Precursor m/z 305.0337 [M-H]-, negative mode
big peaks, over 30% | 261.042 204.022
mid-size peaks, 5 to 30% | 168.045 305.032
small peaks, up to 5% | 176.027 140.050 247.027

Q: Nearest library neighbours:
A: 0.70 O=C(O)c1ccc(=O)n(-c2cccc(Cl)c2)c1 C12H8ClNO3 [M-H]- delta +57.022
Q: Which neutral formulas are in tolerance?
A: C14H11ClN2O4 (+0.8 ppm), C11H18Cl2F2OS (-4.5 ppm), C12H15FO4S2 (+4.6 ppm); 36 CHNOPSFCl formulas within 5 ppm
Q: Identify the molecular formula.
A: C14H11ClN2O4
Q: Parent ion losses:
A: CO2 (carbon dioxide) to 261.042
Q: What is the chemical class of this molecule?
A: Carboxylic acids and derivatives / Amino acids, peptides, and analogues
Q: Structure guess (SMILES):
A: O=C(O)CNC(=O)c1ncc(-c2cccc(Cl)c2)cc1O
Q: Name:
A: Vadadustat
Q: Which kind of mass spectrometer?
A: Orbitrap ID-X, MSn scans merged into one pseudo-MS2
Q: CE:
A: stepped or merged NCE 15/20/40/60
